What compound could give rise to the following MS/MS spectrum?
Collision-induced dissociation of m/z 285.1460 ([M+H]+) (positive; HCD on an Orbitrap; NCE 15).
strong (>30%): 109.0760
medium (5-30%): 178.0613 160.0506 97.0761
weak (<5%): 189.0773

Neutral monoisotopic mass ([M+H]+): 285.1460 - 1.0073 = 284.1387 Da
Formula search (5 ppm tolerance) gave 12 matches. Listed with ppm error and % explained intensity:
C14H16N6O +0.6 ppm, 93%
C11H25FN2OS2 -1.8 ppm, 2%
C14H24N2S2 +2.2 ppm, 89%
C11H17FN6O2 -3.4 ppm, 93%
C13H20F4O2 -4.3 ppm, 5%
Coverage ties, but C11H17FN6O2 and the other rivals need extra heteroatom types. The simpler C14H16N6O is right (+0.6 ppm; RDBE 10).
Taking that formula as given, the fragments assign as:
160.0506 C8H6N3O+, loss of C6H11N3
109.0760 C6H9N2+, loss of C8H8N4O
97.0761 C5H9N2+, loss of C9H8N4O
Cleaved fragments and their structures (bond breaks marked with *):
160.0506 *C(=O)c1cnn2ccc(C)nc12
109.0760 *Cc1cnn(C)c1C
97.0761 *c1cnn(C)c1C
Candidate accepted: Cc1ccn2ncc(C(=O)NCc3cnn(C)c3C)c2n1, C14H16N6O.
